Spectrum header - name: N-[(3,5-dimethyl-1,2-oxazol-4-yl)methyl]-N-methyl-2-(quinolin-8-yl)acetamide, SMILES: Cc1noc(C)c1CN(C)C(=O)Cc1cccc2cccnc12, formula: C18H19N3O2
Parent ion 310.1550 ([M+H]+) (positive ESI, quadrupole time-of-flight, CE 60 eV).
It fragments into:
strong (>30%): 142.0658 [C10H8N+]
medium (5-30%): 68.0495 [C4H6N+] 115.0546 116.0511 141.0580 [C10H7N+]
